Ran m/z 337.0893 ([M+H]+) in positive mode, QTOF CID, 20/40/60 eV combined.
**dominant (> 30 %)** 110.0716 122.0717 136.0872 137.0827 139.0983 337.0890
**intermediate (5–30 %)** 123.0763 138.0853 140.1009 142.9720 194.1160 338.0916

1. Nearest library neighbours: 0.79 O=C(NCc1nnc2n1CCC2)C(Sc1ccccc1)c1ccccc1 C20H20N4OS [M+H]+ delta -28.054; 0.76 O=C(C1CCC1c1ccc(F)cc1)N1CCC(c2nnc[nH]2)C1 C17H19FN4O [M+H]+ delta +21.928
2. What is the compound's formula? C15H17ClN4OS
3. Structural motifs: amide; thioether; benzene ring; aryl chloride
4. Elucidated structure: CC(Sc1ccc(Cl)cc1)C(=O)NCc1nnc2n1CCC2
5. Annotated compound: 2-[(4-chlorophenyl)sulfanyl]-N-({5H,6H,7H-pyrrolo[2,1-c][1,2,4]triazol-3-yl}methyl)propanamide
